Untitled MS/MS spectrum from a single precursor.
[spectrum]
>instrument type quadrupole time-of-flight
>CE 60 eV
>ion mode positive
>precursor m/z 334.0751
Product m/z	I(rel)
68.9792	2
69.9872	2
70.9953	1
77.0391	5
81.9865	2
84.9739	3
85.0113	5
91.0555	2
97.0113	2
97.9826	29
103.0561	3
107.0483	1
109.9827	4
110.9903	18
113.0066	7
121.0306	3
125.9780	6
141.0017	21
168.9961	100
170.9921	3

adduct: [M+H]+
fragments: 168.9961 C7H5O3S+; 141.0017 C6H5O2S+; 113.0066 C5H5OS+; 110.9903 C5H3OS+; 97.9826 C4H2OS+
diagnostic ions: 77.0391 = phenyl
formula: C16H15NO5S
rdbe: 10
groups: ester, amide, methoxy, benzene ring, thiophene
smiles: C(=O)(OC)c1ccc(C(=O)NCC2COc3ccccc3O2)s1
